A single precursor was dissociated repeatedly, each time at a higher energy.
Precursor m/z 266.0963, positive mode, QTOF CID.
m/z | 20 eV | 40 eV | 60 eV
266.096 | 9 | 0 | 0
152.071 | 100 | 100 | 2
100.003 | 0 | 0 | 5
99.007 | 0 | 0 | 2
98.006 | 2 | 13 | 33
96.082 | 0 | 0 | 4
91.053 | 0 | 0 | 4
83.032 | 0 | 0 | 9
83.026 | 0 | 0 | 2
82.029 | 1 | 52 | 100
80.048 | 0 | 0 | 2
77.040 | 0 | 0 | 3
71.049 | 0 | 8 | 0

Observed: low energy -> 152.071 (C8H10NO2+) base peak; high energy -> 82.029 (C4H4NO+) base peak.
{"adduct": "[M+H]+", "fragments": "152.071 C8H10NO2+; 98.006 C4H4NS+; 82.029 C4H4NO+", "formula": "C12H15N3O2S", "smiles": "n1oc(C(C)C)c(C(=O)NCc2nccs2)c1C"}
